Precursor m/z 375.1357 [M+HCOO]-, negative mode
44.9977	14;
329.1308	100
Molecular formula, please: C18H19FN2O3. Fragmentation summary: 329.1308 C18H18FN2O3-. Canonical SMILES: O=C(NCC(CO)Cc1cccnc1)C1Cc2cc(F)ccc2O1. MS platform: Orbitrap ID-X. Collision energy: NCE 20%.
